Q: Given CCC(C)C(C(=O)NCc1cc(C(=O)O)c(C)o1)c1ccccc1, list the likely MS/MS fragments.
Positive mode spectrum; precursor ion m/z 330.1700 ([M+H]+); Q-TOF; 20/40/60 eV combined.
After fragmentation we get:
peak_list = {
    79.0182: (9, "C5H3O+"),
    91.0546: (30, "C7H7+"),
    93.0338: (6, "C6H5O+"),
    105.0703: 24,
    121.0289: (47, "C7H5O2+"),
    139.0396: (100, "C7H7O3+"),
    147.1174: (32, "C11H15+"),
    192.1389: (9, "C12H18NO+")
}
Ion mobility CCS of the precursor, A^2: 183.2
